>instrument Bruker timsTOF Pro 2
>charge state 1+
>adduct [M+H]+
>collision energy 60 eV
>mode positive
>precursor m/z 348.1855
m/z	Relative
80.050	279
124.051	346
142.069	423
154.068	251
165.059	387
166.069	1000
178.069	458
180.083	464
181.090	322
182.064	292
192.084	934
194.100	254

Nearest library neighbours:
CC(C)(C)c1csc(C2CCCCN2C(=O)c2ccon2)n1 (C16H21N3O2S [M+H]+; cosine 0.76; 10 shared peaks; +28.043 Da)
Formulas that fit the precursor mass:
C17H25N5OS (+0.7 ppm), C12H28F2N3O4P (-0.9 ppm), C16H29NO5S (+4.5 ppm), C14H29N5OS2 (-9.0 ppm); 36 CHNOPSFCl formulas within 10 ppm
Based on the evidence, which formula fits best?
C17H25N5OS
What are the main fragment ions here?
192.084 C11H14NS+; 180.083 C10H14NS+; 178.069 C10H12NS+; 166.069 C9H12NS+; 142.069 C7H12NS+
Inferred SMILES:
CCn1cc(C(=O)N2CCCCC2c2nc(C(C)(C)C)cs2)nn1
